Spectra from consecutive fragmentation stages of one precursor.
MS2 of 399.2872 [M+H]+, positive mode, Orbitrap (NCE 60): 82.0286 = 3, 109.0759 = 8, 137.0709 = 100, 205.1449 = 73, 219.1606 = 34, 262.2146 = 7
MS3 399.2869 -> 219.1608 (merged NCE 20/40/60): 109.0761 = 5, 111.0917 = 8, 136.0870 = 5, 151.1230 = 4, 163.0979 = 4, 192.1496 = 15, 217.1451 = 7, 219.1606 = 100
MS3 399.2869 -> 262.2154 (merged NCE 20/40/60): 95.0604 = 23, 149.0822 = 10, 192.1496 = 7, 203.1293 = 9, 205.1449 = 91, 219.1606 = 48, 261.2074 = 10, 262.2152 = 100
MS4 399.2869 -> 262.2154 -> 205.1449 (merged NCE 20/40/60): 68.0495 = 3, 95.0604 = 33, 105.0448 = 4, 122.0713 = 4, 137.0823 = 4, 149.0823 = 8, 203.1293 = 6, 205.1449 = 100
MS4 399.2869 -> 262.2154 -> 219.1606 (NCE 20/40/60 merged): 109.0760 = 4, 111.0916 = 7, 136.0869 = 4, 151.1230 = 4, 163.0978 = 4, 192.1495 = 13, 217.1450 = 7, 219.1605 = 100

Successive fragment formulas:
C22H35N6O+ -(C10H16N2O)-> C12H19N4+
{"formula": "C22H34N6O", "smiles": "CCc1nn(C)cc1C(=O)N(Cc1cc(C)nc(N2CCCCC2)n1)CC(C)C"}
